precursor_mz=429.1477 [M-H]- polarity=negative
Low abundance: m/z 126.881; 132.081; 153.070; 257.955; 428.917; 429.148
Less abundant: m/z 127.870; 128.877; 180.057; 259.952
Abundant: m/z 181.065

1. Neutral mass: 430.1562
2. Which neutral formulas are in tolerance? C23H19FN6O2 (-0.9 ppm), C12H24F2N8O5S (-2.0 ppm), C14H24F6N2O6 (+2.6 ppm), C22H26N2O5S (-2.9 ppm); 104 CHNOPSFCl formulas within 5 ppm
3. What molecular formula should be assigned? C22H26N2O5S
4. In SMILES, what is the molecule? COC1(CNC(=O)C2c3ccccc3Oc3ccccc32)CCN(S(C)(=O)=O)CC1
5. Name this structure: N-[(1-methanesulfonyl-4-methoxypiperidin-4-yl)methyl]-9H-xanthene-9-carboxamide
6. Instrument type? Orbitrap ID-X
7. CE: NCE 15/20/60 merged
